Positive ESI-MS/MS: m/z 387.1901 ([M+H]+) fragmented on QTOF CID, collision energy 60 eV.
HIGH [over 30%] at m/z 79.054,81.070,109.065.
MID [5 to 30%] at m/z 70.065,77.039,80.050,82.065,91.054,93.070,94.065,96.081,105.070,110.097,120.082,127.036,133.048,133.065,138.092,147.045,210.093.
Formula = C19H25F3N2O3
Smiles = CN(CC(O)COc1ccccc1C(F)(F)F)C(=O)C1CC12CCNCC2
